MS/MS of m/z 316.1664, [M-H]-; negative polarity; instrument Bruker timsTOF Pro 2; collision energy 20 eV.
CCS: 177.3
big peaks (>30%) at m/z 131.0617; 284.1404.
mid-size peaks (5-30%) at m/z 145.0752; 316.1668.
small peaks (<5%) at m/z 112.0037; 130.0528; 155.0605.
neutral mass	317.1739
formula	C17H23N3O3
precursor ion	C17H22N3O3-
neutral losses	CH4O (methanol) to 284.1404
smiles	COC(=O)C(CC(C)C)NC(=O)Cn1c(C)nc2ccccc21
